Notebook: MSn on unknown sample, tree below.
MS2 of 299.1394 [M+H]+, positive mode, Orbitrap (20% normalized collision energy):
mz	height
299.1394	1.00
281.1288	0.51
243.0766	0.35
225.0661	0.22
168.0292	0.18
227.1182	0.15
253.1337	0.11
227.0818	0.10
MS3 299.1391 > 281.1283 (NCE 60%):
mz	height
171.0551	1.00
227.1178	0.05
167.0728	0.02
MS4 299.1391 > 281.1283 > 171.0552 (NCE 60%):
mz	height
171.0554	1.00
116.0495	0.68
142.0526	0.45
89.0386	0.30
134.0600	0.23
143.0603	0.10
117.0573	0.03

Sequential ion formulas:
C17H19N2O3+ -(H2O)-> C17H17N2O2+ -(C7H10O)-> C10H7N2O+
{"formula": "C17H18N2O3", "smiles": "CCCCN(C(=O)c1cccc(C(=O)O)n1)c1ccccc1"}
